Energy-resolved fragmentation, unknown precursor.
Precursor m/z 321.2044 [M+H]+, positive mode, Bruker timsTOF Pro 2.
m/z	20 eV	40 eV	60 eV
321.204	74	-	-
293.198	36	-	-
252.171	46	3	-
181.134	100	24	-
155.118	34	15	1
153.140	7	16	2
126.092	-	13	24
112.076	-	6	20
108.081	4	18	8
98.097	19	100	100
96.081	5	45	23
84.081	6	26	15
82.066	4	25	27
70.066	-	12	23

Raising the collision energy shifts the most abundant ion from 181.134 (C10H17N2O+) to 98.097 (C6H12N+).
- Top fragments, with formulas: 181.134 C10H17N2O+, 155.118 C8H15N2O+, 153.140 C9H17N2+, 126.092 C7H12NO+, 112.076 C6H10NO+, 108.081 C7H10N+, 98.097 C6H12N+, 96.081 C6H10N+
- Which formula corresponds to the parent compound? C15H24N6O2
- What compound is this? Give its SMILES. CCN1CCCC(N2CC(NC(=O)Cc3cnnn3C)C2)C1=O
